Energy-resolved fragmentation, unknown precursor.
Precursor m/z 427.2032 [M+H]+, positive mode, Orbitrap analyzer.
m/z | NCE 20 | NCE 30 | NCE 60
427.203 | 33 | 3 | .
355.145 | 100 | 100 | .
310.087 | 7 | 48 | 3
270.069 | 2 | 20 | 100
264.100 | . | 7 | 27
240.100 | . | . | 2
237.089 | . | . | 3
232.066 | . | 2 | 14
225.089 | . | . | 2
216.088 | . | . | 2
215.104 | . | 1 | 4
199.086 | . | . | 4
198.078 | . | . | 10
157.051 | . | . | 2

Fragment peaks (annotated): 355.145 C16H19N8S+, 310.087 C14H12N7S+, 232.066 C10H10N5S+
Deduce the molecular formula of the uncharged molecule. C20H26N8OS
Which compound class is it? Imidazopyrazines
In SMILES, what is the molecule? CCN(Cc1cc(Nc2nc(C)cn3c(-c4cn[nH]c4)cnc23)sn1)C(C)(C)CO
